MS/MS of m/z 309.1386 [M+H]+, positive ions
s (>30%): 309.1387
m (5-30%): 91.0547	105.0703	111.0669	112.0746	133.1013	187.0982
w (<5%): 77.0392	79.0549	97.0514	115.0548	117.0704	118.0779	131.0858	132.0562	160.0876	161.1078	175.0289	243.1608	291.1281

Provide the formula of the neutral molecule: C14H20N4O2S. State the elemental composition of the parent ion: C14H21N4O2S+. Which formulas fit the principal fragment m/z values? 133.1013 C10H13+; 111.0669 C4H7N4+. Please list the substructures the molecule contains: sulfonamide; benzene ring. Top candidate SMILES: CCc1n[nH]c(NS(=O)(=O)c2ccc(C(C)(C)C)cc2)n1. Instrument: Bruker timsTOF Pro 2. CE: stepped 20/40/60 eV. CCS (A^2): 181.8.
